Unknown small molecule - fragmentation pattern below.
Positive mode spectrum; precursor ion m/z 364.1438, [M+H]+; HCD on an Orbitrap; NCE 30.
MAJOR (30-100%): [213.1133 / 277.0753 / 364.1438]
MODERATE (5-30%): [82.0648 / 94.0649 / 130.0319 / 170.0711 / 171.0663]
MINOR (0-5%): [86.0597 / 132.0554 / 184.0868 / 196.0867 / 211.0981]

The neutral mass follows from [M+H]+ as 364.1438 - 1.0073 = 363.1365 Da.
Neutral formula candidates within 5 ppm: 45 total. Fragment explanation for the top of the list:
C16H21N5O3S 0.0 ppm, 100%
C14H15F2N9O -0.7 ppm, 97%
C17H14FN9 +2.5 ppm, 97%
C10H22N9O2PS +2.9 ppm, 96%
Under C16H21N5O3S, m/z 130.0319 reads as C5H8NOS+; under C17H14FN9 it has no valid formula.
Most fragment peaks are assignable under C16H21N5O3S, so it is kept (0.0 ppm, RDBE 9).
Candidate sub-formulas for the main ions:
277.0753 C12H13N4O2S+, loss of morpholine (C4H9NO)
213.1133 C12H13N4+, loss of C4H9NO3S
130.0319 C5H8NOS+, loss of C11H14N4O2
94.0649 C6H8N+, loss of C10H14N4O3S
82.0648 C5H8N+, loss of C11H14N4O3S
The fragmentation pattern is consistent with C1CC2CN(c3ccc(C#N)cn3)CC2N1S(=O)(=O)N1CCOCC1, formula C16H21N5O3S.
